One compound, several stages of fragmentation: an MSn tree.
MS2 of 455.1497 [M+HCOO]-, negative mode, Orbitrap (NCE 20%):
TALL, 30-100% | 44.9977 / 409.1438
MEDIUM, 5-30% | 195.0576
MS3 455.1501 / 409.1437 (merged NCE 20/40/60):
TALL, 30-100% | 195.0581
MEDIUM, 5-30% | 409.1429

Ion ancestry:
C23H24ClN4O4-, minus CH2O2 gives C22H22ClN4O2-
Question: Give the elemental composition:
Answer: C22H23ClN4O2
Question: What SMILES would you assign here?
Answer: Cc1nccn1-c1ncccc1CNC(=O)C1(c2ccccc2Cl)CCOCC1
